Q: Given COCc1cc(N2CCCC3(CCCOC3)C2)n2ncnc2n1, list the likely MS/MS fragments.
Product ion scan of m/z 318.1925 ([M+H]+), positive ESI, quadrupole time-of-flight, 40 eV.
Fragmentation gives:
318.1931=100
176.0934=33
228.1244=22
180.0885=19
286.1666=19
133.0513=17
93.0702=15
148.0622=13
162.0776=12
95.0862=12
150.0778=11
79.0541=10
256.1560=9
192.0887=9
154.1231=9
165.0774=8
